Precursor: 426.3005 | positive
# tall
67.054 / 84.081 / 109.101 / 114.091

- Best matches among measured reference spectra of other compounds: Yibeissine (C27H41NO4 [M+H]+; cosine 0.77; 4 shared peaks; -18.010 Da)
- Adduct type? [M+H]+
- Which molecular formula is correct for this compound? C27H39NO3
- Which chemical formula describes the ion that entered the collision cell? C27H40NO3+
- Structure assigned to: Jervine
- What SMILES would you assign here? C12CC(C)CNC1C(C)C1(CCC3C(=C1C)C(=O)C1C3CC=C3CC(O)CCC31C)O2
- Has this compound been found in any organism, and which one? Veratrum album, Veratrum dahuricum, Veratrum viride, among others
- Which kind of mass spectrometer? Orbitrap ID-X
- Collision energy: 60% (normalized)
